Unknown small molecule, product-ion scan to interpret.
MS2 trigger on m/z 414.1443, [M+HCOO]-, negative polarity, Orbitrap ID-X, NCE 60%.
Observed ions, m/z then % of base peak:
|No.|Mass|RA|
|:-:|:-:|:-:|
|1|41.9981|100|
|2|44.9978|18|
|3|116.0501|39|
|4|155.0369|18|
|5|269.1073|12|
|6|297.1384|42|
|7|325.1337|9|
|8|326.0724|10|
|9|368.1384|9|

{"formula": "C23H19N3O2", "smiles": "c1ccc2[nH]cc(C3C(=O)NC(=O)C3c3cn4c5c(cccc35)CCC4)c2c1", "name": "Tivantinib"}
